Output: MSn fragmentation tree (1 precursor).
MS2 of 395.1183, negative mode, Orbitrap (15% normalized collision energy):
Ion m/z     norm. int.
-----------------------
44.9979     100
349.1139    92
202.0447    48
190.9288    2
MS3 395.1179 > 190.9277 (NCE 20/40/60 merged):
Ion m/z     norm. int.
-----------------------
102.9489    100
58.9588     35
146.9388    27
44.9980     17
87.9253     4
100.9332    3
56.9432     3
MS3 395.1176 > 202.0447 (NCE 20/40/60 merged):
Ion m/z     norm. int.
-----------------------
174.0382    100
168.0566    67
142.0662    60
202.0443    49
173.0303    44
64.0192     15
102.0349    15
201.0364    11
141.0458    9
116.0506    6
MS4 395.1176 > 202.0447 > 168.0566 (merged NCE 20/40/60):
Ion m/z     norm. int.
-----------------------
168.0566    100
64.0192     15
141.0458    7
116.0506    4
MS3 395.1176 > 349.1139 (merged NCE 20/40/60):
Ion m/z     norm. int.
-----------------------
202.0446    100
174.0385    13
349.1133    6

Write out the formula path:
C20H19N4O3S- -(C10H11NO3)-> C10H8N3S- -(H2S)-> C10H6N3-
C20H19N4O3S- -(CH2O2)-> C19H17N4OS-
adduct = [M+HCOO]-
formula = C19H18N4OS
smiles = Cc1ccc(CNC(=O)CSc2ccc(-c3ccncc3)nn2)cc1
